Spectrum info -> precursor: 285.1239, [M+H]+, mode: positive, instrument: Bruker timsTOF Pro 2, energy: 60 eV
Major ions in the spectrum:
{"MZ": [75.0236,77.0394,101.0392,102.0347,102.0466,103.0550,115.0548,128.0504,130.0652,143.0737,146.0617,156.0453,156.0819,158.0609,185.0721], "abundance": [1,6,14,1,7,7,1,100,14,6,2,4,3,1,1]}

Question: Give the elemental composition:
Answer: C16H16N2O3
Question: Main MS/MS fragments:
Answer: 130.0652 C9H8N+; 128.0504 C9H6N+; 77.0394 C6H5+
Question: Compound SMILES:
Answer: O=C(O)CC1CCCN1C(=O)c1cncc2ccccc12
Question: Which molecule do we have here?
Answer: 2-[1-(isoquinoline-4-carbonyl)pyrrolidin-2-yl]acetic acid
